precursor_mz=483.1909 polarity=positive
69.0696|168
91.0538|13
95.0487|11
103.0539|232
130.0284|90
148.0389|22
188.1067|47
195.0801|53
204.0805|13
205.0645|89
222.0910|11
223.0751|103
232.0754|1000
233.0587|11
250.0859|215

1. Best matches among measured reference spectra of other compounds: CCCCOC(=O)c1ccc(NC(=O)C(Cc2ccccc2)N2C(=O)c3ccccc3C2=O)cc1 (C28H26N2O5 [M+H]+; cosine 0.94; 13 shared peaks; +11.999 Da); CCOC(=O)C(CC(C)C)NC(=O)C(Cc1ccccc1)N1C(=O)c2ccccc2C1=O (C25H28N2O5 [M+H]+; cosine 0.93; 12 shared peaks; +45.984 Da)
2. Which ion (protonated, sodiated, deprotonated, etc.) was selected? [M+H]+
3. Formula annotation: C29H26N2O5
4. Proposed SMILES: CC1(C)CN(c2ccccc2)C(=O)C1OC(=O)C(Cc1ccccc1)N1C(=O)c2ccccc2C1=O
5. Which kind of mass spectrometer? Orbitrap ID-X
6. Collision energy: NCE 60%
